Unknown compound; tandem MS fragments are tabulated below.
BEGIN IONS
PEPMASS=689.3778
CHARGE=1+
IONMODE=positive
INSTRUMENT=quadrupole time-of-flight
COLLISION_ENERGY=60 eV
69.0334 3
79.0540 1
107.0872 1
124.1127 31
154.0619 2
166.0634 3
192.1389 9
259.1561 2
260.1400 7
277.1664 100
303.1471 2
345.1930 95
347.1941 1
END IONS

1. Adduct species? [2M+H]+
2. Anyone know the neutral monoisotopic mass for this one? 344.1848
3. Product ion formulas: 345.1930 C18H25N4O3+, 277.1664 C14H21N4O2+, 124.1127 C8H14N+
4. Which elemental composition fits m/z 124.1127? C8H14N+
5. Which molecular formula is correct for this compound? C18H24N4O3
6. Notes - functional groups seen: amide; piperidine; pyrrolidine; pyrimidine
7. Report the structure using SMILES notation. Cc1nc(C(=O)NCC2CC3CCC(C2)N3C(=O)C2CC2)cc(=O)[nH]1
